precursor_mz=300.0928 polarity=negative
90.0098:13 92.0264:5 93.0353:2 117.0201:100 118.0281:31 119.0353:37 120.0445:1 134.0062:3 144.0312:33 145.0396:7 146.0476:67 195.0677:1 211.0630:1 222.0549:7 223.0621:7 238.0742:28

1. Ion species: [M-H]-
2. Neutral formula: C14H15N5OS
3. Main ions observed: 146.0476 C6H4N5-; 144.0312 C6H2N5-; 119.0353 C5H3N4-; 117.0201 C5HN4-
4. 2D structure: CN(Cc1ccc(S(C)=O)cc1)c1ncnc2nc[nH]c12
5. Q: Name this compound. N-[(4-methanesulfinylphenyl)methyl]-N-methyl-7H-purin-6-amine
6. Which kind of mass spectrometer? Bruker timsTOF Pro 2
7. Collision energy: 60 eV
8. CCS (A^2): 174.7
